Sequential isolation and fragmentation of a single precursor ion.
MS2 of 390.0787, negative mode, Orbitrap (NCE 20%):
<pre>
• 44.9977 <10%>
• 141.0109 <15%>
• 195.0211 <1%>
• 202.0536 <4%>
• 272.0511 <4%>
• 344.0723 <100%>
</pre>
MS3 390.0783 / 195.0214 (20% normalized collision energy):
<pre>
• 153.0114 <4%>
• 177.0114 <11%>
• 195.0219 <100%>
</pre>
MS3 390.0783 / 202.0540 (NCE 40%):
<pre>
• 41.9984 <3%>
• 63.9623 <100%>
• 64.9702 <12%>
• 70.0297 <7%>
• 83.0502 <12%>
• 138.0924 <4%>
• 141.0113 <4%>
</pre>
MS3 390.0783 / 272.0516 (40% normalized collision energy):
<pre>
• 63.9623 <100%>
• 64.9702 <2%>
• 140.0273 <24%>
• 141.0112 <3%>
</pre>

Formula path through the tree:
C16H21ClNO6S-, minus C6H13NO4S gives C10H8ClO2-
C16H21ClNO6S-, minus C8H9ClO3 gives C8H12NO3S-
C16H21ClNO6S-, minus C4H6O4 gives C12H15ClNO2S-
adduct: [M+HCOO]-
formula: C15H20ClNO4S
smiles: Cc1ccc(Cl)c(OC(C)C(=O)NC2CCS(=O)(=O)CC2)c1
